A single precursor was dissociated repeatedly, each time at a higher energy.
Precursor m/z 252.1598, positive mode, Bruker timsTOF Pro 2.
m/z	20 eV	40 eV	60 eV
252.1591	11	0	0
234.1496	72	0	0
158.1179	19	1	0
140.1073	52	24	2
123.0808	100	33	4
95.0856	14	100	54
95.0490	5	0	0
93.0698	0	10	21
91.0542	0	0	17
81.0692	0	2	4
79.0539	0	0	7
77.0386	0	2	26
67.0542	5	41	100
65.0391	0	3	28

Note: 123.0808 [C8H11O+] is the top peak at low CE, replaced by 67.0542 [C5H7+] once the energy is high.
Question: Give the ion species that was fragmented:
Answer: [M+H]+
Question: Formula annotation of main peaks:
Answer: 234.1496 C14H20NO2+, 158.1179 C8H16NO2+, 140.1073 C8H14NO+, 123.0808 C8H11O+, 95.0856 C7H11+, 93.0698 C7H9+, 91.0542 C7H7+, 77.0386 C6H5+
Question: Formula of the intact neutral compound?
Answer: C14H21NO3
Question: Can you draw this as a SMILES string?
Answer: O=C(NC1CCCCCC1C(=O)O)C1CC=CC1
Question: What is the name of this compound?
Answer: 2-(cyclopent-3-ene-1-amido)cycloheptane-1-carboxylic acid
